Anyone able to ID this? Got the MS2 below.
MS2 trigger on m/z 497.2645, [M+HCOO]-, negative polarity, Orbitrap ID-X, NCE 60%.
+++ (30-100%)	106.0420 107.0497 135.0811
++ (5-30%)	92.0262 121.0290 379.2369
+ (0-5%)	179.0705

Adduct [M+HCOO]- -> M = 497.2645 - 44.9982 = 452.2663 Da
The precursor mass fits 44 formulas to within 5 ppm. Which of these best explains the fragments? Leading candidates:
C22H36F4N2O3 +0.2 ppm, 100%
C27H36N2O4 -2.7 ppm, 100%
C23H32N8O2 +3.3 ppm, 100%
Fragment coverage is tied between C27H36N2O4 and C23H32N8O2; the assignment is C27H36N2O4 (-2.7 ppm, RDBE 11).
With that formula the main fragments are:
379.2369 C24H31N2O2-, loss of C4H6O4
179.0705 C10H11O3-, loss of C18H26N2O3
135.0811 C9H11O-, loss of C19H26N2O5
121.0290 C7H5O2-, loss of C21H32N2O4
107.0497 C7H7O-, loss of C21H30N2O5
106.0420 C7H6O-, loss of C21H31N2O5
92.0262 C6H4O-, loss of C22H33N2O5
Portions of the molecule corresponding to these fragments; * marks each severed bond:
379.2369 *Oc1cc(CC(=O)NC(CC(C)C)c2ccccc2N2CCCCC2)ccc1*
179.0705 *Cc1ccc(C(=O)O)c(OCC)c1
135.0811 *Cc1ccc(*)c(OCC)c1
121.0290 *c1ccc(C(=O)O)c(*)c1
What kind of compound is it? Piperidines / Phenylpiperidines
Taxonomic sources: Salvia regla
Matched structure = Repaglinide, C27H36N2O4, CCOc1cc(CC(=O)NC(CC(C)C)c2ccccc2N2CCCCC2)ccc1C(=O)O
